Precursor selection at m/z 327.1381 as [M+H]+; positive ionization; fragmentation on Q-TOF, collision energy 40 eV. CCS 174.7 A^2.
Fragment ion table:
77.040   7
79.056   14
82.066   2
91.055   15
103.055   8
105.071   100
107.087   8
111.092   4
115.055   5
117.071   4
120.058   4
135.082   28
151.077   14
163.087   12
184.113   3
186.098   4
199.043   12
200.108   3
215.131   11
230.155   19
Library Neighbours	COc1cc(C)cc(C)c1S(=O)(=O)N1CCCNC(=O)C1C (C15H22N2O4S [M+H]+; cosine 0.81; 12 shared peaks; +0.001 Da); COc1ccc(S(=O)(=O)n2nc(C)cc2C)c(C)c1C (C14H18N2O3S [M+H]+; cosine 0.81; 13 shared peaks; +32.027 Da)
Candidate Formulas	C15H22N2O4S (+2.4 ppm), C20H19FO3 (-3.1 ppm), C8H17ClF2N10 (+4.3 ppm), C16H23O5P (+7.7 ppm); 54 CHNOPSFCl formulas within 10 ppm
Formula	C15H22N2O4S
Fragments	199.043 C9H11O3S+, 135.082 C9H11O+, 105.071 C8H9+, 91.055 C7H7+, 79.056 C6H7+
Smiles	COc1c(C)cc(S(=O)(=O)N2CC(C)C(C(N)=O)C2)cc1C
